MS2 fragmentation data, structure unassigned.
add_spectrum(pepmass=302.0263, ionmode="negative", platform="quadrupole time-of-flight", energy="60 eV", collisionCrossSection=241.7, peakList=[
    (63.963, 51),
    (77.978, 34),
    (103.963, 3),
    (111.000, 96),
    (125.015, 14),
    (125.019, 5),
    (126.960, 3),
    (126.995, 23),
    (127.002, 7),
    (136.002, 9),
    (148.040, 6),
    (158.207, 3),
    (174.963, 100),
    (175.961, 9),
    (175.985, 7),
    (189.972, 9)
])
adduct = [M-H]-
formula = C12H14ClNO4S
smiles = CC1(NS(=O)(=O)c2cc(Cl)ccc2C(=O)O)CCC1
